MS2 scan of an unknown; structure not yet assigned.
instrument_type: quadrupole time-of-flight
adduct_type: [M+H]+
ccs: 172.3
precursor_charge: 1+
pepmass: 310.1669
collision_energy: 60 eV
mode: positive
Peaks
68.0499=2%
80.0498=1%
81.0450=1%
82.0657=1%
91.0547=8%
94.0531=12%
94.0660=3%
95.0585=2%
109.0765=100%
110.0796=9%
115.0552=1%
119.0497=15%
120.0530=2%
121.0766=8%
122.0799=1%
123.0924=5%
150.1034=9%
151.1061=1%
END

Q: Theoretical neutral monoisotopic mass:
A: 309.1590
Q: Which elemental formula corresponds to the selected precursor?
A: C17H20N5O+
Q: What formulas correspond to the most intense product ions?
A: 150.1034 C8H12N3+, 121.0766 C7H9N2+, 109.0765 C6H9N2+, 94.0531 C5H6N2+, 91.0547 C7H7+
Q: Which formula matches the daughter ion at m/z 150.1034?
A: C8H12N3+
Q: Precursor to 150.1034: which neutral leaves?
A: C9H8N2O
Q: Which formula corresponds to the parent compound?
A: C17H19N5O
Q: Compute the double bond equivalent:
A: 11
Q: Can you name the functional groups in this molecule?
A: tertiary amine, benzene ring, imidazole
Q: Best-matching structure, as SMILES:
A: Cc1ccc(-c2nnc(CN3CCc4c(ncn4C)C3)o2)cc1
